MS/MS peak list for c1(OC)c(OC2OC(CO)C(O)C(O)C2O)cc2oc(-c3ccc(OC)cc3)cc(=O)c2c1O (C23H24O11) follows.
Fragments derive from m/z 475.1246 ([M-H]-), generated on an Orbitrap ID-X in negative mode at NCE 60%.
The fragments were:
227.0350 5
254.0216 11
254.0577 7 C15H10O4-
255.0294 4
269.0454 41 C15H9O5-
282.0167 6
283.0245 61
297.0403 100 C16H9O6-
298.0482 39 C16H10O6-
299.0554 3 C16H11O6-
313.0715 7 C17H13O6-
